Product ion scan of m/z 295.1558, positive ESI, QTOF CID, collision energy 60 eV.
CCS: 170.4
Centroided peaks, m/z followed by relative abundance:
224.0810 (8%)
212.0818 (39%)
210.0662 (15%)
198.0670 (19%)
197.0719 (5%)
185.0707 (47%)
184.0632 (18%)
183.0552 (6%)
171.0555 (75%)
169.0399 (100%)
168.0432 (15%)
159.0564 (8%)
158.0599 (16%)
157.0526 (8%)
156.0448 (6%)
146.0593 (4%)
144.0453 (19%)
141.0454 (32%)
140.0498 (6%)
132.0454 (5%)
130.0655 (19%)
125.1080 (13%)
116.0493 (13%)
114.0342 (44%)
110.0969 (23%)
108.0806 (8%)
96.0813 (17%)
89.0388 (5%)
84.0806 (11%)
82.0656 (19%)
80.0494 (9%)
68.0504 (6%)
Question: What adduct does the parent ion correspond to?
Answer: [M+H]+
Question: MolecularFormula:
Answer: C17H18N4O
Question: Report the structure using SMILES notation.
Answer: c1ccc2c(c1)oc1c(N3CCN4CCCC4C3)ncnc12
